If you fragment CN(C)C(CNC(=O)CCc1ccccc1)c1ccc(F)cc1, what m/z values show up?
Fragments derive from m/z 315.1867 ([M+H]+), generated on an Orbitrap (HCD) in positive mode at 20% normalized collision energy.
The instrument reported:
dominant (above 30% of base peak):
138.0709 [C8H9FN+], 270.1288 [C17H17FNO+]
intermediate (5-30%):
105.0694 [C8H9+]
minor (below 5%):
133.0642 [C9H9O+]
